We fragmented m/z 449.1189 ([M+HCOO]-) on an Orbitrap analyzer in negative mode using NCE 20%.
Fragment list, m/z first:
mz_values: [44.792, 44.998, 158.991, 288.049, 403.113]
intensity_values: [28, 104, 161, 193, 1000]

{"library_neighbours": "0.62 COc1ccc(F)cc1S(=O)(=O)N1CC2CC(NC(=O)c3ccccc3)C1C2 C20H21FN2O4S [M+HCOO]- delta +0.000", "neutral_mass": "404.1206", "formula": "C20H21FN2O4S", "precursor_ion": "C21H22FN2O6S-", "rdbe": "11", "smiles": "COCCCNC(=O)Cn1cc(S(=O)(=O)c2ccc(F)cc2)c2ccccc21"}
